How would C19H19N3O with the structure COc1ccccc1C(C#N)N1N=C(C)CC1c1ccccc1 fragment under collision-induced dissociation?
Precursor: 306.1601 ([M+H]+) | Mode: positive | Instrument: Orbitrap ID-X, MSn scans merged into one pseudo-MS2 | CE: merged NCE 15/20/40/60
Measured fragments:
strong (>30%): 89.0384 91.0540 116.0492 146.0598
medium (5-30%): 63.0228 65.0384 90.0337 118.0411 118.0649 159.0915 160.0993 306.1613
